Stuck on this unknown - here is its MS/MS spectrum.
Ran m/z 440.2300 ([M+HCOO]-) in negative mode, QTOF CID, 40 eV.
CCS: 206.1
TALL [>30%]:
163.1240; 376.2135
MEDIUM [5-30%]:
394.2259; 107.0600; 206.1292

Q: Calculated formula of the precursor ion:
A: C23H30N5O4-
Q: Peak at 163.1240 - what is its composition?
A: C10H15N2-
Q: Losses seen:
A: CH2O2 (formic acid from the adduct) to 394.2259
Q: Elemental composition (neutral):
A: C22H29N5O2
Q: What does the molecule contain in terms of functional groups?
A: amide; aniline nitrogen; benzene ring; pyrrolidine; pyrazole
Q: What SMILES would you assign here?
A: CC(C)Cn1ncc(C(=O)NC2CCN(c3ccccc3C(N)=O)C2)c1C1CC1
